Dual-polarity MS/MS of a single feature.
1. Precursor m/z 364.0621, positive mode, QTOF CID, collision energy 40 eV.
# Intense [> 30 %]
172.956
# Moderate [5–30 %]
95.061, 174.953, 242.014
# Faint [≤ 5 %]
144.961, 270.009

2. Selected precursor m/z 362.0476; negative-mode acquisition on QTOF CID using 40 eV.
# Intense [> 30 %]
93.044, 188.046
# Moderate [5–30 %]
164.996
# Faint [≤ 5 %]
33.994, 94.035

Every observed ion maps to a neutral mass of 363.0548 from 364.0621 as [M+H]+; 363.0549 from 362.0476 as [M-H]-.
Q: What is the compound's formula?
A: C17H15Cl2N3O2
Q: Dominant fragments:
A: from the [M+H]+ precursor, 242.014 C11H10Cl2NO+, 172.956 C7H3Cl2O+, 95.061 C5H7N2+
Q: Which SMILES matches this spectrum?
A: C(=O)(c1cc(Cl)ccc1Cl)N1CCCC1C(=O)Nc1ccncc1
Q: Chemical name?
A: 1-(2,5-dichlorobenzoyl)-N-(pyridin-4-yl)pyrrolidine-2-carboxamide
